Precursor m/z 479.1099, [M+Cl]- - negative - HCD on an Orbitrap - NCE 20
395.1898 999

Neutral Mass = 444.1407
Candidate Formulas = C24H25FO5S (-0.4 ppm), C13H26Cl2N8O5 (+0.4 ppm), C26H22FN2O2P (+0.5 ppm), C19H25F5O4S (+2.5 ppm), C22H31Cl2O3P (+3.9 ppm); 133 CHNOPSFCl formulas within 5 ppm
Formula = C24H25FO5S
